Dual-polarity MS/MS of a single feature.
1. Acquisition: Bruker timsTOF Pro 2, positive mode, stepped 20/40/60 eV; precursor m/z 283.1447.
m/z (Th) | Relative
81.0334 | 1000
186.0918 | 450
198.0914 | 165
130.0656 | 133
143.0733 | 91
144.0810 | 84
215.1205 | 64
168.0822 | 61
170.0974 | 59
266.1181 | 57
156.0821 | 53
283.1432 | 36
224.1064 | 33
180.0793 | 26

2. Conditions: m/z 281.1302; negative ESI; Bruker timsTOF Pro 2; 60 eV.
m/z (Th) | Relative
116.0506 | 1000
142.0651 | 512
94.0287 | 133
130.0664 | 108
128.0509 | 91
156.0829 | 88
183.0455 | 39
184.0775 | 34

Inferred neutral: 282.1374 from 283.1447 as [M+H]+, 282.1375 from 281.1302 as [M-H]-
1. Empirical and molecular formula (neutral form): C17H18N2O2
2. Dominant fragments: from the [M+H]+ precursor, 198.0914 C13H12NO+, 186.0918 C12H12NO+, 143.0733 C10H9N+, 130.0656 C9H8N+, 81.0334 C5H5O+
3. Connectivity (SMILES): O=C(CCCc1c[nH]c2ccccc12)NCc1ccco1
